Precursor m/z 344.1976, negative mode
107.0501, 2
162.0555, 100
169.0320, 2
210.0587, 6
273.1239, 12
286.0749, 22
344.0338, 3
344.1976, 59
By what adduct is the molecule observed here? [M-H]-. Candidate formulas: C16H31ClF3NO (+0.7 ppm), C19H27N3O3 (-1.1 ppm), C15H31F3NO2P (+1.2 ppm), C19H30ClF2N (+4.0 ppm); 15 CHNOPSFCl formulas within 5 ppm. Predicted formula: C19H27N3O3. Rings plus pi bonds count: 8. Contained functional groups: amide; phenol; urea; benzene ring; piperidine; pyrrolidine. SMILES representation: O=C(NCCc1cccc(O)c1)N1CCC(C(=O)N2CCCC2)CC1. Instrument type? Orbitrap ID-X. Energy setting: 20% (normalized).
